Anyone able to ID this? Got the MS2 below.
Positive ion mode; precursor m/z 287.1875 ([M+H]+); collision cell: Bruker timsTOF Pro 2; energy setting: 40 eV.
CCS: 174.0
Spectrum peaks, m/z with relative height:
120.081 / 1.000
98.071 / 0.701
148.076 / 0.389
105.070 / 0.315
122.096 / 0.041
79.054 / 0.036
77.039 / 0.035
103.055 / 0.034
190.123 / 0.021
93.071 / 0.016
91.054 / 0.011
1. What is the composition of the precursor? C16H23N4O+
2. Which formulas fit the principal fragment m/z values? 148.076 C9H10NO+; 122.096 C8H12N+; 120.081 C8H10N+; 105.070 C8H9+; 103.055 C8H7+; 98.071 C4H8N3+; 77.039 C6H5+
3. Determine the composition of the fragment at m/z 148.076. C9H10NO+
4. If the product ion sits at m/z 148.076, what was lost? C7H13N3
5. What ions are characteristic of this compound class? 77.039 = phenyl
6. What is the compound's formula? C16H22N4O
7. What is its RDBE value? 8
8. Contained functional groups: amide; benzene ring
9. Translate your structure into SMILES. c1(C)cc(C)ccc1NC(=O)CC(C)n1nc(C)nc1C
